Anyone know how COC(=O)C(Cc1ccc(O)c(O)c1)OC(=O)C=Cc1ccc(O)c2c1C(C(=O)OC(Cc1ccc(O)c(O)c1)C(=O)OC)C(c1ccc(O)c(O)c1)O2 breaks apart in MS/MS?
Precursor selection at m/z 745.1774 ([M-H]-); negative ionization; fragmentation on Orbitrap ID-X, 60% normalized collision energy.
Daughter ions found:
m/z 109.029 (100) "C6H5O2-", 149.024 (5) "C8H5O3-", 159.044 (45) "C10H7O2-", 173.024 (5) "C10H5O3-", 185.023 (54) "C11H5O3-", 186.031 (16) "C11H6O3-", 203.034 (19) "C11H7O4-", 225.055 (11) "C14H9O3-", 239.070 (6) "C15H11O3-", 249.055 (16) "C16H9O3-", 251.034 (6) "C15H7O4-", 252.042 (8) "C15H8O4-", 267.065 (22) "C16H11O4-", 269.081 (6) "C16H13O4-", 277.050 (36) "C17H9O4-", 279.029 (30) "C16H7O5-", 280.037 (19) "C16H8O5-", 293.044 (16) "C17H9O5-", 295.060 (33) "C17H11O5-", 321.040 (8) "C18H9O6-"
